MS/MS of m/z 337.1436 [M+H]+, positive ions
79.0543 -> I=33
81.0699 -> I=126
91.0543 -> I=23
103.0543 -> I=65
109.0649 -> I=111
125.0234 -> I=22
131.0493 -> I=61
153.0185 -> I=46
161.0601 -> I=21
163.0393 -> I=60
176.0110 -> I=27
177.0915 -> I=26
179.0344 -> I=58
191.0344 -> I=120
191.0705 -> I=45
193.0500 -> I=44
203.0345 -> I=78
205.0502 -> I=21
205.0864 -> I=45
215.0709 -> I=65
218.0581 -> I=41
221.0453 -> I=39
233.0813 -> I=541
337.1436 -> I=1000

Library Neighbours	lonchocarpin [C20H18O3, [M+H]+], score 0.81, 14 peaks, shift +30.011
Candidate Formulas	C21H20O4 (+0.5 ppm), C13H21F5O4 (+1.0 ppm), C15H29O2PS2 (+5.0 ppm); 31 CHNOPSFCl formulas within 5 ppm
Formula	C21H20O4
Smiles	COc1cc2c(c3c1C(=O)CC(c1ccccc1)O3)C1C(O2)C1(C)C
Instrument	Orbitrap ID-X
Collision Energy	stepped or merged NCE 20/30/45/60
